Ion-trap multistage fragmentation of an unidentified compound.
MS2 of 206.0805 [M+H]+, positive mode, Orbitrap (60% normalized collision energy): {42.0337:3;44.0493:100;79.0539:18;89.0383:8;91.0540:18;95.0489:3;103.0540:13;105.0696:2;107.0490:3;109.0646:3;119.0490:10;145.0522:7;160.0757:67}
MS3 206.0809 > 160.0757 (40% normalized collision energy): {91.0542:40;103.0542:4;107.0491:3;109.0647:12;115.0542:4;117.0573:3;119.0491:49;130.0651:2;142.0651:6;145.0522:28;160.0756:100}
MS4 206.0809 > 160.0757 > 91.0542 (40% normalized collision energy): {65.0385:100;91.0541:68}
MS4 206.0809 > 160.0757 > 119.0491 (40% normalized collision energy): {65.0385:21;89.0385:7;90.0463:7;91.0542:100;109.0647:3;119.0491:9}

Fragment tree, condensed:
C11H12NO3+ -(CH2O2)-> C10H10NO+ -(C3H3NO)-> C7H7+
C11H12NO3+ -(CH2O2)-> C10H10NO+ -(C2H3N)-> C8H7O+
1. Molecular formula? C11H11NO3
2. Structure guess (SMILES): OC(=O)C1CN(C)C(=O)c2ccccc21
